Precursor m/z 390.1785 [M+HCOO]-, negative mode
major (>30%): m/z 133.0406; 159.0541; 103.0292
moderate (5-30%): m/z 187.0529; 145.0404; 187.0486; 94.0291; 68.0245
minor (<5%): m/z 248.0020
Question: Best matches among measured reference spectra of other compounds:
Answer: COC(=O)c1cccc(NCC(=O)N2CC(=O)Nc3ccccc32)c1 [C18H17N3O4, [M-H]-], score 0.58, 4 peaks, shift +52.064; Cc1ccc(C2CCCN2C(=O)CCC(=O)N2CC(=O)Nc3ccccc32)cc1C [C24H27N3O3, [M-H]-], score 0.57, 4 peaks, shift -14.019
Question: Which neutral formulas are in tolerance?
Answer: C17H23N5O3 (+0.6 ppm), C10H29ClN7O2P (-1.7 ppm), C12H24ClN9O (+3.1 ppm), C12H23F4N5O2 (+4.4 ppm); 37 CHNOPSFCl formulas within 10 ppm
Question: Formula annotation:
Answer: C17H23N5O3
Question: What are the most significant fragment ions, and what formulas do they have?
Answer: 187.0529 C10H7N2O2-, 145.0404 C8H5N2O-, 133.0406 C7H5N2O-, 103.0292 C6H3N2-, 94.0291 C5H4NO-
Question: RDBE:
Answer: 9
Question: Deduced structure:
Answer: CC(C)COc1ncccc1C(=O)N1CCC(O)(Cn2ccnn2)C1
Question: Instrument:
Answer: Bruker timsTOF Pro 2
Question: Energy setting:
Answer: 60 eV
Question: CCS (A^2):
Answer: 202.9
